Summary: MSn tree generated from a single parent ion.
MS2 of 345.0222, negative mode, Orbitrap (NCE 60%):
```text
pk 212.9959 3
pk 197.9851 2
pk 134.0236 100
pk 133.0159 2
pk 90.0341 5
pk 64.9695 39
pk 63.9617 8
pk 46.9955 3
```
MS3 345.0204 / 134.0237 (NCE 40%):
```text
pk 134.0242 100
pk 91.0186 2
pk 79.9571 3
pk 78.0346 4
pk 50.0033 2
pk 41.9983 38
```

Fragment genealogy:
C12H13N2O6S2-, minus C5H9NO4S2 gives C7H4NO2-
Question: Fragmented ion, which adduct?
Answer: [M-H]-
Question: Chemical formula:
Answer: C12H14N2O6S2
Question: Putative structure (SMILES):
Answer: CSCCC(NS(=O)(=O)c1ccc2[nH]c(=O)oc2c1)C(=O)O
